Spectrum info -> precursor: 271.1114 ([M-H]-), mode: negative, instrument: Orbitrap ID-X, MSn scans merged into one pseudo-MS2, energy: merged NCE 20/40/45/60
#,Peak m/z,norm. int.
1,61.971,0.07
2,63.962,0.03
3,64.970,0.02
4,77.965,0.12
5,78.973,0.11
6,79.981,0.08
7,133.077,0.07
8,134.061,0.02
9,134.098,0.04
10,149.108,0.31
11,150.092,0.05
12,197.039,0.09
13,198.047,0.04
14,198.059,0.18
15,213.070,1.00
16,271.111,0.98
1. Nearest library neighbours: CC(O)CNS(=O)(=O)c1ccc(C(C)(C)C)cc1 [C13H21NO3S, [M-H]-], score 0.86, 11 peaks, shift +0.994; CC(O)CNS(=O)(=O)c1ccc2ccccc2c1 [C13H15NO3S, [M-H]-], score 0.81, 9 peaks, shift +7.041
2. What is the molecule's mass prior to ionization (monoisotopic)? 272.1195
3. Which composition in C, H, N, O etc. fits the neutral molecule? C12H20N2O3S
4. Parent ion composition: C12H19N2O3S-
5. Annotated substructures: alcohol; sulfonamide; pyridine
6. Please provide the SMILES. C(C)(O)CNS(=O)(=O)c1ccc(C(C)(C)C)nc1
